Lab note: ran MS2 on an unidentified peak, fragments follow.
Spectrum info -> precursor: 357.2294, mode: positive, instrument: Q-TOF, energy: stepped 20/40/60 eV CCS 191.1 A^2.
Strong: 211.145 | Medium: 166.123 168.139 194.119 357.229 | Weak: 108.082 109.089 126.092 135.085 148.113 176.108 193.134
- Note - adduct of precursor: [M+H]+
- Candidate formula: C20H28N4O2
- Structure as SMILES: Cn1c(CCN2CCC(C3OCCC3C(N)=O)CC2)nc2ccccc21
